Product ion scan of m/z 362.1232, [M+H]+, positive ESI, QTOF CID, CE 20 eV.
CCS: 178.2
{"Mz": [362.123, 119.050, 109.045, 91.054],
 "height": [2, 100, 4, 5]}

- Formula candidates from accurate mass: C19H20FNO3S (+3.1 ppm), C12H25Cl2N3O5 (-3.3 ppm), C12H20F4N3O3P (-5.3 ppm), C13H29Cl2N3S2 (-5.7 ppm); 87 CHNOPSFCl formulas within 10 ppm
- Anyone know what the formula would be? C19H20FNO3S
- Key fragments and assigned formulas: 119.050 C8H7O+; 109.045 C7H6F+; 91.054 C7H7+
- Do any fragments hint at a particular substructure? 109.045 = fluorobenzyl, 91.054 = benzyl/tropylium
- Which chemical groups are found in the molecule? amide; sulfone; benzene ring; aryl fluoride
- Molecular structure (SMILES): O=C(c1ccccc1C)N(Cc1ccccc1F)C1CCS(=O)(=O)C1
